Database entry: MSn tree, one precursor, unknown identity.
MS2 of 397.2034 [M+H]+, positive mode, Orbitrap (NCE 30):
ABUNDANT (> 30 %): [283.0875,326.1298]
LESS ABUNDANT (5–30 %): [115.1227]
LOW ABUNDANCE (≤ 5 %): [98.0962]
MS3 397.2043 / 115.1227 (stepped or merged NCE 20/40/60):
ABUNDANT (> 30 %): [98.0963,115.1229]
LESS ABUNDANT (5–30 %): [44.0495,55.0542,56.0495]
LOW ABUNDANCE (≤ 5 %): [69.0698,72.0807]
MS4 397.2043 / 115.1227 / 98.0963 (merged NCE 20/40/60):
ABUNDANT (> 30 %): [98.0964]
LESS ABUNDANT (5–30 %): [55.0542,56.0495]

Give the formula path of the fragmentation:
C22H26FN4O2+, minus C16H11FN2O2 gives C6H15N2+, minus H3N gives C6H12N+
1. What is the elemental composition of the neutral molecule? C22H25FN4O2
2. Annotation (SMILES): Cc1[nH]c(C=C2C(=O)Nc3ccc(F)cc32)c(C)c1C(=O)NCCN1CCCC1
3. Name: Toceranib
